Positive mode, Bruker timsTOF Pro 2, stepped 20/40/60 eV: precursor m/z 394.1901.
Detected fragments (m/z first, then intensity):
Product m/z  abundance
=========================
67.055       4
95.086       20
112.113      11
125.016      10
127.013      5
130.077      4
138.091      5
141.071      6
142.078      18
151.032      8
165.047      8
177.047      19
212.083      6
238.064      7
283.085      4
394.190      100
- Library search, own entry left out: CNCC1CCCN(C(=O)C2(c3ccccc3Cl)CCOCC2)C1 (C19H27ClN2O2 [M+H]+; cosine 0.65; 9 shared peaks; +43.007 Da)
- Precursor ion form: [M+H]+
- Which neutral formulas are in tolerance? C16H29F2N5S2 (-1.1 ppm), C16H21F2N9O (-2.3 ppm), C20H28ClN3O3 (+2.3 ppm), C13H22F3N9O2 (-5.2 ppm), C13H24F5N5O3 (+7.4 ppm); 80 CHNOPSFCl formulas within 10 ppm
- Give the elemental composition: C20H28ClN3O3
- Annotate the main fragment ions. 238.064 C12H13ClNO2+, 177.047 C11H10Cl+, 165.047 C10H10Cl+, 151.032 C9H8Cl+, 142.078 C11H10+, 125.016 C7H6Cl+, 112.113 C7H14N+, 95.086 C7H11+
- Calculate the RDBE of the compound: 8
- Candidate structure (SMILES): NCCC1CCC(NC(=O)C(=O)N2CC(CO)C(c3ccc(Cl)cc3)C2)C1
